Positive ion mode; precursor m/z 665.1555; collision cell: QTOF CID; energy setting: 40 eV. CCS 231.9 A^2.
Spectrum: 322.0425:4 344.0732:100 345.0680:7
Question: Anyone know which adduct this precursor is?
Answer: [2M+Na]+
Question: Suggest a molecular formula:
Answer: C13H14F3NO5
Question: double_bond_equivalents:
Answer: 6
